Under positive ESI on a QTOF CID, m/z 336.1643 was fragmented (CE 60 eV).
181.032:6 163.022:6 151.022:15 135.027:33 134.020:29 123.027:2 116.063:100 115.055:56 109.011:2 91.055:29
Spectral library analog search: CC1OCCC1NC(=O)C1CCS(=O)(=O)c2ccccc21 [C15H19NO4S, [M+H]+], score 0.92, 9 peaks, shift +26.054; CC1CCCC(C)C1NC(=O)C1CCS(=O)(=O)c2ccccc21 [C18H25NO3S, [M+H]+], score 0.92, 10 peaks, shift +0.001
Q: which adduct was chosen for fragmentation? [M+H]+
Formulas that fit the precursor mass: C15H24ClF2N3O (-1.7 ppm), C18H25NO3S (+4.5 ppm), C11H19F6N5 (+7.6 ppm), C10H24F3N5O2S (-9.7 ppm); 32 CHNOPSFCl formulas within 10 ppm
What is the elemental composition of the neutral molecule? C18H25NO3S
Diagnostic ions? 91.055 = benzyl/tropylium
Proposed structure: CC1CCCC(NC(=O)C2CCS(=O)(=O)c3ccccc32)C1C
